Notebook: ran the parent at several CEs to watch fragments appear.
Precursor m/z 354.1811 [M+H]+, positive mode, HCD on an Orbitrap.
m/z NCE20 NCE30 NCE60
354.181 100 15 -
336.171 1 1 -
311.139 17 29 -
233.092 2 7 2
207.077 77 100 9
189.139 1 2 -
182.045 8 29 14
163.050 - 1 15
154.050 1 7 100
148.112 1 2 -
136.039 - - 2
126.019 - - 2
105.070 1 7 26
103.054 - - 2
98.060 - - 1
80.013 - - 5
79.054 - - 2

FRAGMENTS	311.139 C18H19N2O3+; 207.077 C10H11N2O3+; 163.050 C8H7N2O2+; 105.070 C8H9+
FORMULA	C20H23N3O3
SMILES	C1COc2nc(C(=O)N3CCN(CCc4ccccc4)CC3)ccc2O1
